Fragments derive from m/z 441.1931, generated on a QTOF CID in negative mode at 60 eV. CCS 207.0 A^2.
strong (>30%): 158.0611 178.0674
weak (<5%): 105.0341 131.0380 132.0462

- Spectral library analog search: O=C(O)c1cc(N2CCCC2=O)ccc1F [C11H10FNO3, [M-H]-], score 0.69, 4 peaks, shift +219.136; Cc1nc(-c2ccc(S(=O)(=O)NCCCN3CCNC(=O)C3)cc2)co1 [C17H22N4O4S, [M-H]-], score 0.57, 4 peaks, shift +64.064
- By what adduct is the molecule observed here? [M+HCOO]-
- MONOISOTOPIC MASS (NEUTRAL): 396.1962
- MolecularFormula: C22H25FN4O2
- Deduce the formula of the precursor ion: C23H26FN4O4-
- Structural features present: amide; lactam; benzene ring; pyridine; piperidine; aryl fluoride
- Resolved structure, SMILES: O=C(NCc1ccnc(N2CCCCC2)c1)c1cc(N2CCCC2=O)ccc1F
